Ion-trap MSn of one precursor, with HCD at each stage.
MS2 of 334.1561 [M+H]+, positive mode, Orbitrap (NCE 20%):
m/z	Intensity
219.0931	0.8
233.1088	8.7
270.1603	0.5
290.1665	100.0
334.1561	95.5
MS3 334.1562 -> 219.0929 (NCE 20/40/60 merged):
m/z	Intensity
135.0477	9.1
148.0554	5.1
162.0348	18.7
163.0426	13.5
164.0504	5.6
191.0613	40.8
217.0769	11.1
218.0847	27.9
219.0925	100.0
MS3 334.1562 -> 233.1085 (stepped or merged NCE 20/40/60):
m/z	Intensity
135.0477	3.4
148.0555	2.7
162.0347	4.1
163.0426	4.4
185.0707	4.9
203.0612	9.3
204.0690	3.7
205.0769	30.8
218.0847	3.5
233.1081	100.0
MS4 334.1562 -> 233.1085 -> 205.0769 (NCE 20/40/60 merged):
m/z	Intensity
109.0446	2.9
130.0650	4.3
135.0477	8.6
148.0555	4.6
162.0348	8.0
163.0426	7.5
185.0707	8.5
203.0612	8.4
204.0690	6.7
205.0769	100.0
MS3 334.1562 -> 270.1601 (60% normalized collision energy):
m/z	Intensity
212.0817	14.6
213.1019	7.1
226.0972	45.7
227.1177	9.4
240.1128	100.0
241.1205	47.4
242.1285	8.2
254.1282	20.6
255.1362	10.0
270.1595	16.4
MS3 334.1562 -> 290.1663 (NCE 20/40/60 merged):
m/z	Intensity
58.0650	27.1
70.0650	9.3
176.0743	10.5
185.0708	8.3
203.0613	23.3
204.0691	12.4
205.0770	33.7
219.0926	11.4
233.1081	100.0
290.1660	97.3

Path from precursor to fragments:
C17H21FN3O3+ -(C5H9NO2)-> C12H12FN2O+
C17H21FN3O3+ -(C4H7NO2)-> C13H14FN2O+ -(C2H4)-> C11H10FN2O+
C17H21FN3O3+ -(CHFO2)-> C16H20N3O+
C17H21FN3O3+ -(CO2)-> C16H21FN3O+
Molecular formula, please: C17H20FN3O3
Which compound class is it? Quinoline carboxylic acids
Putative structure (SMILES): CCn1cc(C(=O)O)c(=O)c2cc(F)c(N3CCN(C)CC3)cc21
What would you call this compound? Pefloxacin
